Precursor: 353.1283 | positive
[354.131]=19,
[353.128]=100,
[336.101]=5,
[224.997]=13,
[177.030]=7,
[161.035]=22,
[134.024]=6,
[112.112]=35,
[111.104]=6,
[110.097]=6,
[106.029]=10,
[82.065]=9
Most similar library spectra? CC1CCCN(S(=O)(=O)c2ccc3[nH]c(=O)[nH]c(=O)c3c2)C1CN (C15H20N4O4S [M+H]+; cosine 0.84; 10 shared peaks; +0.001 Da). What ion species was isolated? [M+H]+. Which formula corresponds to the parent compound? C15H20N4O4S. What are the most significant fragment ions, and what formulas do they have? 336.101 C15H18N3O4S+, 224.997 C8H5N2O4S+, 161.035 C8H5N2O2+, 112.112 C7H14N+, 111.104 C7H13N+, 110.097 C7H12N+, 82.065 C5H8N+. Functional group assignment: secondary amine; sulfonamide; benzene ring; piperidine; pyrimidine. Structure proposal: O=c1[nH]c(=O)c2cc(S(=O)(=O)NCCC3CCCNC3)ccc2[nH]1. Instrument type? Bruker timsTOF Pro 2. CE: 20/40/60 eV combined. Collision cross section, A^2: 180.3.
